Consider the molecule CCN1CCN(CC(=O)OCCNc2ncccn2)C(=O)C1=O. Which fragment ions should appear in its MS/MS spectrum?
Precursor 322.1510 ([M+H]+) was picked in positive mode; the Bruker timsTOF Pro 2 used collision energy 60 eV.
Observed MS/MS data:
mz	height (%)	annotation
78.0342	5.4	C5H4N+
79.0296	11.8	C4H3N2+
80.0498	21.0	C5H6N+
81.0449	5.5	C4H5N2+
95.0606	23.6	C5H7N2+
96.0567	11.7	C4H6N3+
122.0717	100.0	C6H8N3+
127.0869	13.4	C6H11N2O+
Ion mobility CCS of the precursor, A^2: 164.3
